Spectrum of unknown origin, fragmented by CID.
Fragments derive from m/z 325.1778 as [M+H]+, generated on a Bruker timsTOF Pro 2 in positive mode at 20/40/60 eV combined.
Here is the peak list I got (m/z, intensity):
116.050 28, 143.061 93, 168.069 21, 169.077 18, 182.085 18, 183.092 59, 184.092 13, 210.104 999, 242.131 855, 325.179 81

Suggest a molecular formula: C17H20N6O. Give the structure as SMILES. COC1CC(c2nncn2C)N(c2nc(C)c3ccccc3n2)C1.
